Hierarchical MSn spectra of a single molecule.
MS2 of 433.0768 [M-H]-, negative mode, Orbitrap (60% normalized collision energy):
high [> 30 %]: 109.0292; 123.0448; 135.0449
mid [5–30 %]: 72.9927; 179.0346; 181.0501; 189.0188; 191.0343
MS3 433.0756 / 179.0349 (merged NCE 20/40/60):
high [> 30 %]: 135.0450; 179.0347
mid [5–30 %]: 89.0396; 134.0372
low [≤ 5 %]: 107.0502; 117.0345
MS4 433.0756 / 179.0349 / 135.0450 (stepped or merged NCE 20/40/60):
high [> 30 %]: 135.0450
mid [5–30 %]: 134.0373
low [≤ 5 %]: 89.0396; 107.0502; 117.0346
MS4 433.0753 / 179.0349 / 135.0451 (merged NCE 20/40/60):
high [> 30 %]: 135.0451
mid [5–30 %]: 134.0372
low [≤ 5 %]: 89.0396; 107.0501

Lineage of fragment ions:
C20H17O11-, minus C11H10O7 gives C9H7O4-, minus CO2 gives C8H7O2-
C20H17O11-, minus C11H10O7 gives C9H7O4-, minus CO2 gives C8H7O2-
Determine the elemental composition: C20H18O11
What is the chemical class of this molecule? Cinnamic acids and derivatives / Hydroxycinnamic acids and derivatives
Report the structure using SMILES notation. O=C(C=Cc1ccc(O)c(O)c1)OC(C(=O)O)C(O)(Cc1ccc(O)c(O)c1)C(=O)O
Best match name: Fukinolic acid
